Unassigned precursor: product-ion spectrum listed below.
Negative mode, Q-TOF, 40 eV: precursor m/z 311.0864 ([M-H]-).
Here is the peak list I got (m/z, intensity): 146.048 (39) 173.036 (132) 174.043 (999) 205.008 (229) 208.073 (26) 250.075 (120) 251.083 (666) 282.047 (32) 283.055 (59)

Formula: C17H16N2O2S
Smiles: CCSCc1nc2ccc(Oc3ccccc3)cc2c(=O)[nH]1
Name: 2-[(ethylsulfanyl)methyl]-6-phenoxy-3,4-dihydroquinazolin-4-one
